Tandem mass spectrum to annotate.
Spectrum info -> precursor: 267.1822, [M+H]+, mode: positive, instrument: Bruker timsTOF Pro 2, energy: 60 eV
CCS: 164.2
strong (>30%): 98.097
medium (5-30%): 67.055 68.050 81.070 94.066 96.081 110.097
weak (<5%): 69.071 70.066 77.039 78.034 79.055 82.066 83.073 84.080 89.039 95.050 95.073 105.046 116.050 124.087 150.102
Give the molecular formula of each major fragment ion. 110.097 C7H12N+, 98.097 C6H12N+, 96.081 C6H10N+, 81.070 C6H9+, 68.050 C4H6N+. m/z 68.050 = C4H6N+. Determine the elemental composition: C13H22N4O2. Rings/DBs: 5. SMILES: CCCc1nc(CN(C)C2(C(N)=O)CCCC2)no1.
